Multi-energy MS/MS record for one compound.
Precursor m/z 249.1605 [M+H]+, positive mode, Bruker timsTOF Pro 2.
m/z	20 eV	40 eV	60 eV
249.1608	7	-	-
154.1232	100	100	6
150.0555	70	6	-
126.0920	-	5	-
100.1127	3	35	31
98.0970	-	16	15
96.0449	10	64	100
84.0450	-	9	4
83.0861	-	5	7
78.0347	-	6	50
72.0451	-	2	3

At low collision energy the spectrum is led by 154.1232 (C9H16NO+); at high energy, 96.0449 (C5H6NO+) takes over.
FRAGMENTS	154.1232 C9H16NO+, 150.0555 C8H8NO2+, 100.1127 C6H14N+, 98.0970 C6H12N+, 96.0449 C5H6NO+, 78.0347 C5H4N+
FORMULA	C14H20N2O2
SMILES	CC1CCCCN1C(=O)CCn1ccccc1=O
